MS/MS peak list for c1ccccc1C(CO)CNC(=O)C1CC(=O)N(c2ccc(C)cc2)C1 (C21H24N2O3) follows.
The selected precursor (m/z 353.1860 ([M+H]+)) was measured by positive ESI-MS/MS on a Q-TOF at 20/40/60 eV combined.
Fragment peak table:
{"MZ": [91.055, 93.071, 115.055, 117.071, 120.082, 174.093, 216.103, 234.113, 335.176, 353.187],
 "RelativeIntensity": [0.19, 0.03, 0.04, 0.19, 1.00, 0.04, 0.12, 0.13, 0.03, 0.22]}
CCS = 186.5
